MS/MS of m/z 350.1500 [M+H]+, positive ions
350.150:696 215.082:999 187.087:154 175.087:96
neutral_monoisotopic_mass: 349.1426. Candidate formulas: C20H19N3O3 (+0.2 ppm), C18H21F2N3S (+0.9 ppm), C16H23F3NO2P (+2.5 ppm), C17H20FN3O4 (-3.0 ppm), C17H26ClF2NS (-4.4 ppm); 29 CHNOPSFCl formulas within 5 ppm. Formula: C20H19N3O3. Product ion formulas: 215.082 C12H11N2O2+, 187.087 C11H11N2O+, 175.087 C10H11N2O+. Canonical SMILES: CCc1nc(OCC(=O)Nc2cccc(C(C)=O)c2)c2ccccc2n1. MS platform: Orbitrap ID-X. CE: NCE 20%.
